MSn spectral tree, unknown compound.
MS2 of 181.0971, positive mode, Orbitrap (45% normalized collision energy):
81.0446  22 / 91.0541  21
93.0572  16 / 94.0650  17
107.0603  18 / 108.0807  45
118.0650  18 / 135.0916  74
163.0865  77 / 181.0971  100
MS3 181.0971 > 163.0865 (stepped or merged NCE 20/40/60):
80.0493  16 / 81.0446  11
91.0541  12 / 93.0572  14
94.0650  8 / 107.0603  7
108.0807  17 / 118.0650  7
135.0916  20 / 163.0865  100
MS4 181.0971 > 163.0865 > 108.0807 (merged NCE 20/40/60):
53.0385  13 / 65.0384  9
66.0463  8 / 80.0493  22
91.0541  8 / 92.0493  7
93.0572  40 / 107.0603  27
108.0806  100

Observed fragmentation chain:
C9H13N2O2+ -(H2O)-> C9H11N2O+ -(C2HNO)-> C7H10N+
- Determine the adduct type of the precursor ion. [M+H]+
- Determine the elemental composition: C9H12N2O2
- Structure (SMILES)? O=C(O)c1n[nH]c2c1CCCCC2
